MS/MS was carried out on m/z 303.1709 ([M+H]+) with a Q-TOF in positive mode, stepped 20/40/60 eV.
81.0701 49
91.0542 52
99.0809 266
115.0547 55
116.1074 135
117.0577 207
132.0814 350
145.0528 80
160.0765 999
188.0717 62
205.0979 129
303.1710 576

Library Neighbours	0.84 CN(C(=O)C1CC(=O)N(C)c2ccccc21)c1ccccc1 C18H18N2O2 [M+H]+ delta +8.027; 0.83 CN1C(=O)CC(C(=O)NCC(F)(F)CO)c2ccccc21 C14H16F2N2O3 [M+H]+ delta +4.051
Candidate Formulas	C17H22N2O3 (+1.9 ppm), C10H19FN8O2 (+7.0 ppm), C17H22F4 (-7.1 ppm), C17H25ClF2 (+7.7 ppm); 20 CHNOPSFCl formulas within 10 ppm
Formula	C17H22N2O3
Smiles	CC(NC(=O)C1CC(=O)N(C)c2ccccc21)C1CCCO1
